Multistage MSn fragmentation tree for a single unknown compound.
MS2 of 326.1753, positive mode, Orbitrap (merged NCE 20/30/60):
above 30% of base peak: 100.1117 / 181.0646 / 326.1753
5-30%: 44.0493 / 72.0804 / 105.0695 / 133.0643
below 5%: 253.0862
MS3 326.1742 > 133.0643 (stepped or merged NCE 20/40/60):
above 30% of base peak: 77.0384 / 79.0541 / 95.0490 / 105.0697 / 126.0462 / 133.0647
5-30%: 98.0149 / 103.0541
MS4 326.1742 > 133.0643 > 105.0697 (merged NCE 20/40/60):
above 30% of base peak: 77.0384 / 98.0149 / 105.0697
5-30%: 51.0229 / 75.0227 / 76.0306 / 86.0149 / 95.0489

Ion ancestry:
C20H24NO3+ -(C11H15NO2)-> C9H9O+ -(CO)-> C8H9+
How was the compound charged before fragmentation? [M+H]+
Which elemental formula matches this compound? C20H23NO3
Write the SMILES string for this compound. CCN(CC)CCOC(=O)C1c2ccccc2Oc2ccccc21
